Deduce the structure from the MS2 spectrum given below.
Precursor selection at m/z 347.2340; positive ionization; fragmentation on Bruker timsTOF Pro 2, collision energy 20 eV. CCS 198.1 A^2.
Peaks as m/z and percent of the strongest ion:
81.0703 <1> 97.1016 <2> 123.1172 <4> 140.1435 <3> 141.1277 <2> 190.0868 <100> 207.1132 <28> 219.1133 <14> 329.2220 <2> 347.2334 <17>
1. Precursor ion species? [M+H]+
2. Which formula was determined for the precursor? C20H31N2O3+
3. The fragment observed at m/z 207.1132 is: C11H15N2O2+
4. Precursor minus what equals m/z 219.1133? C8H16O
5. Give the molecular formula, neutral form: C20H30N2O3
6. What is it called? N1-{[(2S,3R)-2-tert-butyloxolan-3-yl]methyl}-N4-(propan-2-yl)benzene-1,4-dicarboxamide
7. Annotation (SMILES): CC(C)NC(=O)c1ccc(C(=O)NCC2CCOC2C(C)(C)C)cc1
